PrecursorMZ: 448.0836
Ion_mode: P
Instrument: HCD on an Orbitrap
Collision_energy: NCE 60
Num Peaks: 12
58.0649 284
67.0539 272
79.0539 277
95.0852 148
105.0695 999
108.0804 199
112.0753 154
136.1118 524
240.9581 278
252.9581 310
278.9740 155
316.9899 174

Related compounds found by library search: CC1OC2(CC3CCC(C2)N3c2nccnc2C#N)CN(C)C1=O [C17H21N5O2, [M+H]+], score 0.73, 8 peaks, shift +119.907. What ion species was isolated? [M+H]+. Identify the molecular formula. C18H21BrF3N3O2. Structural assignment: CC1OC2(CC3CCC(C2)N3c2ncc(C(F)(F)F)cc2Br)CN(C)C1=O.
